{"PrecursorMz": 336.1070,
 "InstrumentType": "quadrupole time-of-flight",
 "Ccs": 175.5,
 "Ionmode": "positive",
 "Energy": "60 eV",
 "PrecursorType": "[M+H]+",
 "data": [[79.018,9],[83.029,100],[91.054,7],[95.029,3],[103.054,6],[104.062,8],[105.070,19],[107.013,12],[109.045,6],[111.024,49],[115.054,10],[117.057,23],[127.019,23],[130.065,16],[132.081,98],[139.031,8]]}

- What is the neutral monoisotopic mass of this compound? 335.0991
- Determine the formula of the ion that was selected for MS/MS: C17H19FNO3S+
- What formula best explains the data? C17H18FNO3S
- What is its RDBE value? 9
- Moieties: sulfonamide; benzene ring; aryl fluoride
- Assigned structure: CCOc1cc(S(=O)(=O)N2CCc3ccccc3C2)ccc1F
